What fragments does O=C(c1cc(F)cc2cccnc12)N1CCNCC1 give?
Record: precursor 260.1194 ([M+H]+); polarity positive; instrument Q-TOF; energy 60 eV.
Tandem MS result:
```
[74.015 2]
[75.023 7]
[95.029 7]
[98.015 4]
[99.023 25]
[100.018 13]
[119.030 21]
[126.034 85]
[146.041 100]
[154.041 19]
[174.036 9]
```
CCS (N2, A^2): 154.9
